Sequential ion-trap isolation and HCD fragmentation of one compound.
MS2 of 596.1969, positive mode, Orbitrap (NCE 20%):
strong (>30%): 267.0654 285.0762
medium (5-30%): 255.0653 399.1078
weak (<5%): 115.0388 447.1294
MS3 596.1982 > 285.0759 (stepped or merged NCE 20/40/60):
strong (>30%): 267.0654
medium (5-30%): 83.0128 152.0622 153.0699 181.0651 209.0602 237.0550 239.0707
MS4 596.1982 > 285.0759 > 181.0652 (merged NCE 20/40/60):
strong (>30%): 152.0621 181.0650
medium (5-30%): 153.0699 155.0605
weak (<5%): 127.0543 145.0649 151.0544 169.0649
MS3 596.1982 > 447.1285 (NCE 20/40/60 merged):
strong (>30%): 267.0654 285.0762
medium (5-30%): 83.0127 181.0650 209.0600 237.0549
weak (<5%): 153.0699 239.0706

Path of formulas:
C27H34NO14+ -(C11H21NO9)-> C16H13O5+
C27H34NO14+ -(C5H11NO4)-> C22H23O10+
Fragmented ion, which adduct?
[M+NH4]+
So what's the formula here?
C27H30O14
Please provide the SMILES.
COc1c(CO)c(OC2OC(COC3OCC(O)C(O)C3O)C(O)C(O)C2O)cc2c1C(=O)c1ccccc1C2=O
State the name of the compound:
damnacanthol-3-O-beta-primeveroside
